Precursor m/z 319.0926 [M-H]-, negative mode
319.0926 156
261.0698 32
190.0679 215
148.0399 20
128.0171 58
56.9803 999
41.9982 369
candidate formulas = C16H14F6 (-0.3 ppm), C13H18F2N2O3S (-2.3 ppm), C11H12F4N6O (-3.1 ppm), C21H14F2O (-4.4 ppm); 31 CHNOPSFCl formulas within 5 ppm
formula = C13H18F2N2O3S
fragments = 261.0698 C13H13N2O2S-; 128.0171 C5H6NOS-; 41.9982 CNO-
smiles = COCc1ncc(C(=O)NCC2(O)CCC(F)(F)CC2)s1
instrument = Orbitrap ID-X, MSn scans merged into one pseudo-MS2
collision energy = stepped or merged NCE 20/30/40/60
